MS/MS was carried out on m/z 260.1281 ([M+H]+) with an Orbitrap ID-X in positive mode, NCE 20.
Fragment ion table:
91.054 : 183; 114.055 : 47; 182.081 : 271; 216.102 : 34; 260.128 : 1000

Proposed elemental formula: C15H17NO3
Give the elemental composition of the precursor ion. C15H18NO3+
Assigned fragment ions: 216.102 C13H14NO2+; 182.081 C9H12NO3+; 114.055 C5H8NO2+; 91.054 C7H7+
List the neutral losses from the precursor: C6H6 (benzene) to 182.081
Rings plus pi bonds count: 8
Molecular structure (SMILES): O=C1N(Cc2ccccc2)CC2(OCCO2)C12CC2
